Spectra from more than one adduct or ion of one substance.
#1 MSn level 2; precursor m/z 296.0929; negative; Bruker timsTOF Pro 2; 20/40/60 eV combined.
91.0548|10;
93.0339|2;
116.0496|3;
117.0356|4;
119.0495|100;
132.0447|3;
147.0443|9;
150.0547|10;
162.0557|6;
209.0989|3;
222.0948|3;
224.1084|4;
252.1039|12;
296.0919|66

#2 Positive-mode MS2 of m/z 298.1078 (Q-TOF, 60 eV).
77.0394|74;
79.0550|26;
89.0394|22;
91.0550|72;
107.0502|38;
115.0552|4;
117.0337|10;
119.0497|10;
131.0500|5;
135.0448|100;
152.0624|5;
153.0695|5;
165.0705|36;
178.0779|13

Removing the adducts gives 297.1002 from 296.0929 as [M-H]-, 297.1005 from 298.1078 as [M+H]+.
- Which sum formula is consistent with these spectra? C17H15NO4
- Fragment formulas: from the [M-H]- precursor, 252.1039 C16H14NO2-; 150.0547 C8H8NO2-; 147.0443 C9H7O2-; 119.0495 C8H7O-; 91.0548 C7H7-
- Which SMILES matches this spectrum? O=C(O)c1cccc(CNC(=O)C2COc3ccccc32)c1
